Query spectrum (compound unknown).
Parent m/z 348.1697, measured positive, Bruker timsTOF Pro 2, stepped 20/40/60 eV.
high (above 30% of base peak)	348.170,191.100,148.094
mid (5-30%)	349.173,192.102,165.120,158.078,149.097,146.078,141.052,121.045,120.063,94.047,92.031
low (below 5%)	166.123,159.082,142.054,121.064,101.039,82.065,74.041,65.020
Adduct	[M+H]+
Formula	C16H21F4N3O
Name	3-[1-(2,2-difluoroethyl)piperidin-4-yl]-1-[2-(2,6-difluorophenyl)ethyl]urea
Smiles	O=C(NCCc1c(F)cccc1F)NC1CCN(CC(F)F)CC1
